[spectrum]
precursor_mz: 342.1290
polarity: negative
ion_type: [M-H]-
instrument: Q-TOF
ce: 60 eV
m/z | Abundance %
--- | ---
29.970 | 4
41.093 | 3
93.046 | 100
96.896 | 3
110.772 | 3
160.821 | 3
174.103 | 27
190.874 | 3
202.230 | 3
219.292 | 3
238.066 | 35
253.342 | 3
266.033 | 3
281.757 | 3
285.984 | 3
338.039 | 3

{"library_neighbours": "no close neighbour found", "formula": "C15H22FN3O3S", "smiles": "O=S(=O)(NCC1CC1)c1ccc(N2CCCC(F)(CO)C2)nc1", "name": "N-(cyclopropylmethyl)-6-[3-fluoro-3-(hydroxymethyl)piperidin-1-yl]pyridine-3-sulfonamide"}
